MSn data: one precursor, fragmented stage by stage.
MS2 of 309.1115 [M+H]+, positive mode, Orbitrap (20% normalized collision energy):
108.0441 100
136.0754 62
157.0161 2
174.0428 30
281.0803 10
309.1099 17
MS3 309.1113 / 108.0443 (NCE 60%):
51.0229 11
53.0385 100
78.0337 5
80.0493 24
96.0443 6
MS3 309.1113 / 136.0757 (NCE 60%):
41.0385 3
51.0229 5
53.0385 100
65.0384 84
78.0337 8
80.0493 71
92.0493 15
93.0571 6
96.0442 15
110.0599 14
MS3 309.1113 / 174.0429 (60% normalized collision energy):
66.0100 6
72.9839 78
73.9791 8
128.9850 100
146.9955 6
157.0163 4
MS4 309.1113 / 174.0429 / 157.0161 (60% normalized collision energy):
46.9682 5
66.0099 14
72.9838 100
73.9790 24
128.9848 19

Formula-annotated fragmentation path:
C14H18ClN4O2+, minus C8H12ClN3O gives C6H6NO+
C14H18ClN4O2+, minus C6H8ClN3O gives C8H10NO+
C14H18ClN4O2+, minus C8H9NO gives C6H9ClN3O+, minus H3N gives C6H6ClN2O+
1. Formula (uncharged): C14H17ClN4O2
2. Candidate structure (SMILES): CCOc1ncccc1CNC(=O)c1nn(CC)cc1Cl
3. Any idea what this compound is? 4-CHLORO-N-[(2-ETHOXYPYRIDIN-3-YL)METHYL]-1-ETHYL-1H-PYRAZOLE-3-CARBOXAMIDE
